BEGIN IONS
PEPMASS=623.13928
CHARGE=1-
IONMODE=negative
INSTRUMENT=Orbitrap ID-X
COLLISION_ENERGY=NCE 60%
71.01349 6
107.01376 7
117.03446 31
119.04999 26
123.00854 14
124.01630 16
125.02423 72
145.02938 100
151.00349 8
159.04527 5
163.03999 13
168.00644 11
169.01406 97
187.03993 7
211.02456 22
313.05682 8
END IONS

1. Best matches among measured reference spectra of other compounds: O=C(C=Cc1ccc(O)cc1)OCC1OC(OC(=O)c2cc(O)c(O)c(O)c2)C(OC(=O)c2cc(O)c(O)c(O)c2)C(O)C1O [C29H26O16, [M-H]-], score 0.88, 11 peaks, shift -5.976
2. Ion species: [M-H]-
3. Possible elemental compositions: C23H20F4N10O7 (+2.1 ppm), C31H28O14 (-2.2 ppm), C21H30F5N4O8PS (+3.8 ppm); 547 CHNOPSFCl formulas within 5 ppm
4. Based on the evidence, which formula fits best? C31H28O14
5. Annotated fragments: 211.02456 C9H7O6-, 169.01406 C7H5O5-, 145.02938 C9H5O2-, 125.02423 C6H5O3-, 124.01630 C6H4O3-, 123.00854 C6H3O3-, 119.04999 C8H7O-, 117.03446 C8H5O-
6. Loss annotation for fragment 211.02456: C22H20O8
7. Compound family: Phenylpropanoids and polyketides / Tannins
8. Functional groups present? ester, phenol, alcohol, glycoside, benzene ring
9. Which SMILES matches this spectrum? O=C(C=Cc1ccc(O)cc1)OCC1OC(OC(=O)c2cc(O)c(O)c(O)c2)C(OC(=O)C=Cc2ccc(O)cc2)C(O)C1O
